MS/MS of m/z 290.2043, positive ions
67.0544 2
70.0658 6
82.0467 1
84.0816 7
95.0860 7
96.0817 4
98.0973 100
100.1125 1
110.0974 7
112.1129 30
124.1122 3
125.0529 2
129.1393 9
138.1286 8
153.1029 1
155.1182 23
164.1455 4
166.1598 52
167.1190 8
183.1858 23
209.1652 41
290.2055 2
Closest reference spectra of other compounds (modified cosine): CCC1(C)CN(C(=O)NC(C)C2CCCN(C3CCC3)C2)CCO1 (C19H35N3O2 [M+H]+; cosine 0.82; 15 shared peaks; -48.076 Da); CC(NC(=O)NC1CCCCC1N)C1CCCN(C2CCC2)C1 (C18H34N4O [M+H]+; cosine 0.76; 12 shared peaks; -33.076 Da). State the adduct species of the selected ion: [M+H]+. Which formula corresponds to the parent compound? C14H25F2N3O. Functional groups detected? tertiary amine, urea, piperidine. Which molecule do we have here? 1-[1-(1-cyclobutylpiperidin-3-yl)ethyl]-3-(2,2-difluoroethyl)urea. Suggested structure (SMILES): CC(NC(=O)NCC(F)F)C1CCCN(C2CCC2)C1. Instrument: Bruker timsTOF Pro 2. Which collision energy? 40 eV. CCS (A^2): 167.7.
